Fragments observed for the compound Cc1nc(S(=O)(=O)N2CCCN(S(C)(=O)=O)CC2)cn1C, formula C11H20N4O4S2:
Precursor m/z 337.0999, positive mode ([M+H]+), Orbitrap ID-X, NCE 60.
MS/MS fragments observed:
mass/charge,RelativeIntensity,assignment
42.0338,87,C2H4N+
44.0494,33,C2H6N+
56.0494,19,C3H6N+
95.0602,41,C5H7N2+
97.0758,17,C5H9N2+
98.0836,39,C5H10N2+
99.0915,25,C5H11N2+
177.0329,100,
